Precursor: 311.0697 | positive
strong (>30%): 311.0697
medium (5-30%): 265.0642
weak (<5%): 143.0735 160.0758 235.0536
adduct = [M+H]+
formula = C13H14N2O5S
fragments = 265.0642 C12H13N2O3S+; 235.0536 C11H11N2O2S+
rdbe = 8
smiles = Cc1ccc(S(=O)(=O)NCC(O)C(=O)O)c2cccnc12
instrument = Orbitrap ID-X
collision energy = NCE 20%
